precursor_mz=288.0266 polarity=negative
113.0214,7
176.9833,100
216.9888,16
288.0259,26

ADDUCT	[M-H]-
FORMULA	C10H9F2N3O3S
FRAGMENTS	176.9833 C6H3F2O2S-, 113.0214 C6H3F2-
RDBE	7
GROUPS	sulfonamide, benzene ring, aryl fluoride
SMILES	CCc1nc(NS(=O)(=O)c2cc(F)cc(F)c2)no1
NAME	N-(5-ethyl-1,2,4-oxadiazol-3-yl)-3,5-difluorobenzene-1-sulfonamide
INSTRUMENT	Bruker timsTOF Pro 2
COLLISION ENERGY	20 eV
